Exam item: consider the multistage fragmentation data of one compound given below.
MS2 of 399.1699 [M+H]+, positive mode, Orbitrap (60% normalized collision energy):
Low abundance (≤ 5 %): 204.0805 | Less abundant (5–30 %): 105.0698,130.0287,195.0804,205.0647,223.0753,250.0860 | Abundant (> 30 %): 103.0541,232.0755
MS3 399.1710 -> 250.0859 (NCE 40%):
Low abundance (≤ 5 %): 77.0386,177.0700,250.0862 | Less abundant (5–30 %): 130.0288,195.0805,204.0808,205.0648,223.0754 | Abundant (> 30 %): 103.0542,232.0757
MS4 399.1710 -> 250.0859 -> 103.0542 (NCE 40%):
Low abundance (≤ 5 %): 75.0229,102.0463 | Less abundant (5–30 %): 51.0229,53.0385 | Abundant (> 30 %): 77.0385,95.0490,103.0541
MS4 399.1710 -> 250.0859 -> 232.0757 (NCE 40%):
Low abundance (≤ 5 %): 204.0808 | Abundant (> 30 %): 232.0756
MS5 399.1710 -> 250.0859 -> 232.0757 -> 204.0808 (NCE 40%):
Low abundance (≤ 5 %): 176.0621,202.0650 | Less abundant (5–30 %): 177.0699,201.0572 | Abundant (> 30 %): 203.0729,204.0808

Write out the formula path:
C25H23N2O3+ -(C9H11NO)-> C16H12NO2+ -(C8H5NO2)-> C8H7+
C25H23N2O3+ -(C9H11NO)-> C16H12NO2+ -(H2O)-> C16H10NO+ -(CO)-> C15H10N+
{"formula": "C25H22N2O3", "smiles": "O=C(NCCc1ccccc1)C(Cc1ccccc1)N1C(=O)c2ccccc2C1=O"}
